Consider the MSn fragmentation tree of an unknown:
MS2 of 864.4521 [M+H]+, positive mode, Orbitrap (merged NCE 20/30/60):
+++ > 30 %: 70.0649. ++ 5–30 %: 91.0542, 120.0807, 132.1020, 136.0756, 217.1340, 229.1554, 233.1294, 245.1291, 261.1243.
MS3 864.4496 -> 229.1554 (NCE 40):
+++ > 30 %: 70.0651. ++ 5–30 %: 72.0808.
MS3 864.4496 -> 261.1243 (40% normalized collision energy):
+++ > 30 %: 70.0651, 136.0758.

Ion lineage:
C44H62N7O11+ -(C33H41N5O8)-> C11H21N2O3+
C44H62N7O11+ -(C30H45N5O8)-> C14H17N2O3+
What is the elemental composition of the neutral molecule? C44H61N7O11
Write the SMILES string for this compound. CCC(C)C(NC(=O)C1CCCN1C(=O)C(CCC(=O)O)NC(=O)C(NC(=O)C(Cc1ccccc1)NC(=O)C1CCCN1C(=O)C(N)Cc1ccc(O)cc1)C(C)C)C(=O)O
What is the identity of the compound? H-Tyr-Pro-Phe-Val-Glu-Pro-Ile-OH
